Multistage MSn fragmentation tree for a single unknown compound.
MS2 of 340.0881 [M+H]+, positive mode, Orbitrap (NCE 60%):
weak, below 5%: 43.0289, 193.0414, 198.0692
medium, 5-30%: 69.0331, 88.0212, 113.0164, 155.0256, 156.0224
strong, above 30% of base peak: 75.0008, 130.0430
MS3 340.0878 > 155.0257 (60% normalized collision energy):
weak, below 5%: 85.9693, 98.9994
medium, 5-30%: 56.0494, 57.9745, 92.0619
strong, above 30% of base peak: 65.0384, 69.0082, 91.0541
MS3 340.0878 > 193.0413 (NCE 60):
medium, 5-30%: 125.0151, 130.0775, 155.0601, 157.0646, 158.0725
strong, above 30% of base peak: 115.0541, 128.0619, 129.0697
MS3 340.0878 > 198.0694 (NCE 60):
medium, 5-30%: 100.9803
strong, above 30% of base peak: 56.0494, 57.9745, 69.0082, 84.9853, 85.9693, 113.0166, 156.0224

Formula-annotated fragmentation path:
C15H19ClN3O2S+ -(C7H11N3OS)-> C8H8ClO+
C15H19ClN3O2S+ -(C4H9N3OS)-> C11H10ClO+
C15H19ClN3O2S+ -(C7H7ClO)-> C8H12N3OS+
FORMULA	C15H18ClN3O2S
SMILES	CCc1nnc(NC(=O)CCCOc2ccc(Cl)cc2C)s1
